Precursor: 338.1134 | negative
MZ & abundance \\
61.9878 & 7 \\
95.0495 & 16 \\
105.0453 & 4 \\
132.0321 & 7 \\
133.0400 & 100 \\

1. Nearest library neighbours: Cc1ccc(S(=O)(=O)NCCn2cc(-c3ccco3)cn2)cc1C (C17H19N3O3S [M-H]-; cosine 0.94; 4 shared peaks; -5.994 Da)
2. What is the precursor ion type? [M-H]-
3. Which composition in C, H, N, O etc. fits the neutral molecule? C18H17N3O4
4. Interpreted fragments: 133.0400 C7H5N2O-; 132.0321 C7H4N2O-; 105.0453 C6H5N2-; 95.0495 C6H7O-
5. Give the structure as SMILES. COC(=O)c1ccc(C(=O)NCCn2cc(-c3ccco3)cn2)cc1
6. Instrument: Orbitrap ID-X
7. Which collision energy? NCE 60
